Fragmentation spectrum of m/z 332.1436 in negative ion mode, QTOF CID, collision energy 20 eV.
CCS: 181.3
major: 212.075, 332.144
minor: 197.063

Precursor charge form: [M-H]-
Candidate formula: C17H23N3O2S
What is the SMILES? CCC(C)c1ccc(S(=O)(=O)NC(C)c2nccnc2C)cc1
